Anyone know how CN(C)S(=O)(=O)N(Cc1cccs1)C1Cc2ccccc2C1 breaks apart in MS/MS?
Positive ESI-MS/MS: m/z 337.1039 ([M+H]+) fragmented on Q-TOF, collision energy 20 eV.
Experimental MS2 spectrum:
mz;RelativeIntensity
105.068;11
114.027;50
146.106;100
222.039;10
228.081;62
291.134;37
337.105;25
